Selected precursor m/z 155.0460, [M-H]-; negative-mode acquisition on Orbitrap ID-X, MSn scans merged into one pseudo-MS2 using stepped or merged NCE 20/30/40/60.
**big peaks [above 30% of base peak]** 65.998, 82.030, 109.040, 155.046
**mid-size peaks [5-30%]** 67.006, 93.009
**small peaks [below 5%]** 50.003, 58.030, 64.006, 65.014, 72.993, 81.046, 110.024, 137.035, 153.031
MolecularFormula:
C6H8N2O3
What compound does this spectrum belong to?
2-hydroxy-2-(1-methyl-1H-pyrazol-4-yl)acetic acid
Candidate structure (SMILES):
Cn1cc(C(O)C(=O)O)cn1
